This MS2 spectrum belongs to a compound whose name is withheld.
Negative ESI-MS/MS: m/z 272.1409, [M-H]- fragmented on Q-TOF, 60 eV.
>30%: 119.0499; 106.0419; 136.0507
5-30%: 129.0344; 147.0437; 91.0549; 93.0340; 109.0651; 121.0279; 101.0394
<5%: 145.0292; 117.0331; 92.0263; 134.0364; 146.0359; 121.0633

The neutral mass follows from [M-H]- as 272.1409 + 1.0073 = 273.1482 Da.
Accurate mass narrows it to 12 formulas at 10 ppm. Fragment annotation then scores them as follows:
C8H19N9S -0.9 ppm, 90%
C15H19N3O2 +1.6 ppm, 100%
C10H20ClN7 +4.8 ppm, 96%
C8H16FN9O +7.3 ppm, 99%
Fragment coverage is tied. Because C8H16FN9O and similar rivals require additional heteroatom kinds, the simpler C15H19N3O2 is chosen (+1.6 ppm; RDBE 8).
Given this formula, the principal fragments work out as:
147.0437 C9H7O2-, loss of C6H11N3
136.0507 C6H6N3O-, loss of C9H12O
129.0344 C9H5O-, loss of C6H13N3O
119.0499 C8H7O-, loss of C7H11N3O
106.0419 C5H4N3-, loss of C10H14O2
93.0340 C6H5O-, loss of C9H13N3O
91.0549 C7H7-, loss of C8H11N3O2
So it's CCc1c(NC(=O)CCc2cccc(O)c2)cnn1C, which fits C15H19N3O2.
